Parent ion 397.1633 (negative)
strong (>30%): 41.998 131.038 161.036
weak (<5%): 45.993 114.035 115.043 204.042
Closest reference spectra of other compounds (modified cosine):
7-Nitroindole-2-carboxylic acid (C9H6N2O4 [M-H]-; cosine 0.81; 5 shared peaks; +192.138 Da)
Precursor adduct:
[M-H]-
Formula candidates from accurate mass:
C19H22N6O4 (+0.8 ppm), C17H30ClF2N2O2P (+1.1 ppm), C14H23ClN10O2 (+3.0 ppm), C14H22F4N6O3 (+4.1 ppm), C20H23FN6S (+4.2 ppm); 58 CHNOPSFCl formulas within 5 ppm
MolecularFormula:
C19H22N6O4
Write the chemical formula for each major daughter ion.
161.036 C8H5N2O2-; 131.038 C8H5NO-; 115.043 C8H5N-; 41.998 CNO-
m/z 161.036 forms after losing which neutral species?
C11H16N4O2
Structure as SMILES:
Cc1[nH]ncc1CCCNC(=O)CCNC(=O)c1cc2cccc([N+](=O)[O-])c2[nH]1
Instrument:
Orbitrap ID-X
CE:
60% (normalized)
